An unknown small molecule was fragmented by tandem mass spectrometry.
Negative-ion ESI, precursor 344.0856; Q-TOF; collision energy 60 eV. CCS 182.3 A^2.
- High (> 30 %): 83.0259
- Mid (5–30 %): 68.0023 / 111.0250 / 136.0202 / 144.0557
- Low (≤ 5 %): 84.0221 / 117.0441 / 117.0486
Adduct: [M-H]-
Formula: C17H13F2N3O3
Groups: amide; phenol; benzene ring; aryl fluoride
Smiles: Cc1nc(C(NC(=O)c2cc(F)ccc2O)c2ccccc2F)no1
